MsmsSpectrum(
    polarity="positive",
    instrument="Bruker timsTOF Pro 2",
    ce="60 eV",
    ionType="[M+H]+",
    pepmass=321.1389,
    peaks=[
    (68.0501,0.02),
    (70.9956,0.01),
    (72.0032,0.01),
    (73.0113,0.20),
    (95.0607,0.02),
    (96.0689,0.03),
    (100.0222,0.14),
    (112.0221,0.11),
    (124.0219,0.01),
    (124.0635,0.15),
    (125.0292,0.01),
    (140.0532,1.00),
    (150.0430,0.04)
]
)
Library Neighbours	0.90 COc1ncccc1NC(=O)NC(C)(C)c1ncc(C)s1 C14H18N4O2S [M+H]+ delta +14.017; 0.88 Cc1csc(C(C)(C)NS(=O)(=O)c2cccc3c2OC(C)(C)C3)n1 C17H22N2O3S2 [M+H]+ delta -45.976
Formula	C15H20N4O2S
Smiles	COc1ncc(C)cc1NC(=O)NC(C)(C)c1nc(C)cs1
